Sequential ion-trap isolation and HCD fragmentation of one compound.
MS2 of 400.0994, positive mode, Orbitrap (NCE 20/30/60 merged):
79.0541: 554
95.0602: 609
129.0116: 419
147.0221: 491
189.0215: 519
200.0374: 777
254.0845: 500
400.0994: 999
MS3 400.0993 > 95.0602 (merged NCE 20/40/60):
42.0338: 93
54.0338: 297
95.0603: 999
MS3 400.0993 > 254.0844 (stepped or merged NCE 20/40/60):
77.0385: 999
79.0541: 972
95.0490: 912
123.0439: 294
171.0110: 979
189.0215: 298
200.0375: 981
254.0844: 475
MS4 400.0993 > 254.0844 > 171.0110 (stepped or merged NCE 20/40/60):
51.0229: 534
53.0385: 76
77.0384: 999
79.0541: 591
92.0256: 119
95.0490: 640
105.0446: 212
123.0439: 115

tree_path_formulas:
C16H22N3O5S2+ -(C4H6N2O2S)-> C12H16NO3S+ -(C5H9N)-> C7H7O3S+
- What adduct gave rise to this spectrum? [M+H]+
- Which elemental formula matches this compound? C16H21N3O5S2
- Proposed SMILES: COc1ccccc1S(=O)(=O)N1CCC(S(=O)(=O)c2nccn2C)CC1
